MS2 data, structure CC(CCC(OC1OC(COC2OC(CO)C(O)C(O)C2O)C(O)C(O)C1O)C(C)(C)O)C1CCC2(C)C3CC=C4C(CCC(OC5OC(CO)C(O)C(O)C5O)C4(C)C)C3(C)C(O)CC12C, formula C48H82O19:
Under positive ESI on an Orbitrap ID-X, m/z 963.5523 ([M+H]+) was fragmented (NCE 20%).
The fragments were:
++ (5-30%):
189.164 325.114 [C12H21O10+]
+++ (above 30% of base peak):
85.028 [C4H5O2+] 127.039 [C6H7O3+] 145.050 [C6H9O4+] 163.060 [C6H11O5+] 423.364 441.374
